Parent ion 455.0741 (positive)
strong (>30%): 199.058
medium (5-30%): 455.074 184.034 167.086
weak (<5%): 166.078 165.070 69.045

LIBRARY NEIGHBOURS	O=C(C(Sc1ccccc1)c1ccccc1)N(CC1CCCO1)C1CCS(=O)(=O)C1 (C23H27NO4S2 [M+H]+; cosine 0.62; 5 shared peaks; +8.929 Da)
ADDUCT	[M+H]+
FORMULA	C24H20Cl2N2OS
RDBE	15
CLASS	Organosulfur compounds > Thioethers > Aryl thioethers
SMILES	Clc1ccc(C(Cn2ccnc2)OCc2ccc(Sc3ccccc3)cc2)c(Cl)c1
NAME	Fenticonazole
INSTRUMENT	Orbitrap ID-X
COLLISION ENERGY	merged NCE 20/45/60
